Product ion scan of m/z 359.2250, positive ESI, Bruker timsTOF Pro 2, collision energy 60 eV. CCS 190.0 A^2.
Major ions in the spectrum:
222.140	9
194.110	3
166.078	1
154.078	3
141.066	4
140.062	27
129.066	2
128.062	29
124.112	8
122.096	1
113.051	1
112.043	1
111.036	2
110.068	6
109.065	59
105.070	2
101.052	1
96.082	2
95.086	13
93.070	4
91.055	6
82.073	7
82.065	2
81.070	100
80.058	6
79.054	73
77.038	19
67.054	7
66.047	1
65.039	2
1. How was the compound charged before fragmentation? [M+H]+
2. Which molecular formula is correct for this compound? C20H27FN4O
3. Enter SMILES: Cc1ncnc(N2CCCC23CCN(C(=O)C2C4CCCC42)CC3)c1F
4. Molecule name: 8-{bicyclo[3.1.0]hexane-6-carbonyl}-1-(5-fluoro-6-methylpyrimidin-4-yl)-1,8-diazaspiro[4.5]decane
